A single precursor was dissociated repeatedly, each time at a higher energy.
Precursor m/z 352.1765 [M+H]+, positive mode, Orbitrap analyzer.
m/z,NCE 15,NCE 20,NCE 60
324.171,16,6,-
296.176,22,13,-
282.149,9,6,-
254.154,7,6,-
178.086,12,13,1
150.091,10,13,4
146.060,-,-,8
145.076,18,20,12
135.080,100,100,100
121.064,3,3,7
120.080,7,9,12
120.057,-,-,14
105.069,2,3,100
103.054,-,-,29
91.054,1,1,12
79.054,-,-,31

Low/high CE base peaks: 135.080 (C9H11O+) / 105.069 (C8H9+).
{"formula": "C19H21N5O2", "smiles": "COc1ccc(CCNC(=O)C(Cc2ccccc2)n2cnnn2)cc1"}
